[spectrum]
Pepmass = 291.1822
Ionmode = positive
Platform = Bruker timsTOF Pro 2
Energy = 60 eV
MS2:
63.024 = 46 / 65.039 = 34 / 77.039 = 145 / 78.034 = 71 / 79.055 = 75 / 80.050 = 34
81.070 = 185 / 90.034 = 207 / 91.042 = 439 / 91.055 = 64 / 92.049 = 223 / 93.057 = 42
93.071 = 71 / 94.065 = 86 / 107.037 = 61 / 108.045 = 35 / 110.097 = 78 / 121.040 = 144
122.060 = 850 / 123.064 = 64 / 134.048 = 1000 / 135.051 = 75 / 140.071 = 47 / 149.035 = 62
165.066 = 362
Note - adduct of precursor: [M+H]+. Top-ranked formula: C15H22N4O2. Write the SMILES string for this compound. COCc1ccnc(NC(=O)N2CC(N)C3(CCC3)C2)c1. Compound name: 8-amino-N-[4-(methoxymethyl)pyridin-2-yl]-6-azaspiro[3.4]octane-6-carboxamide.
